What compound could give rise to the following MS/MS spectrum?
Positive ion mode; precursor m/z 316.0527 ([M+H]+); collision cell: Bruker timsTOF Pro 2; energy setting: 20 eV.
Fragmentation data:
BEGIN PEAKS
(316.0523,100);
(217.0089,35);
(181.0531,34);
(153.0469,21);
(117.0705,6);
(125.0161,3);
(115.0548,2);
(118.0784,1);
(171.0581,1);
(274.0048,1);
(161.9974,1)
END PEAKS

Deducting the [M+H]+ adduct from the precursor gives 316.0527 - 1.0073 = 315.0454 Da.
For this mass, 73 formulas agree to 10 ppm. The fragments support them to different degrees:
C10H13N5O3S2 -1.8 ppm, 100%
C9H8F2N7O2P +2.9 ppm, 100%
C12H14ClN3O3S +3.1 ppm, 100%
C11H14N3O4PS +3.7 ppm, 100%
Candidates C12H14ClN3O3S and C10H13N5O3S2 share identical fragment coverage; final call C12H14ClN3O3S (+3.1 ppm, RDBE 7).
Fragment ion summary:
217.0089 C9H10ClO2S+, loss of C3H5N3O
153.0469 C9H10Cl+, loss of C3H5N3O3S
117.0705 C9H9+, loss of C3H6ClN3O3S
Substructures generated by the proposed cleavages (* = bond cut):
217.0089 *S(=O)(=O)c1cc(C(C)C)ccc1Cl
153.0469 *c1cc(C(C)C)ccc1Cl
117.0705 *c1ccc(C(C)C)cc1*
Candidate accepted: c1(NS(=O)(=O)c2cc(C(C)C)ccc2Cl)nnc(C)o1, C12H14ClN3O3S.
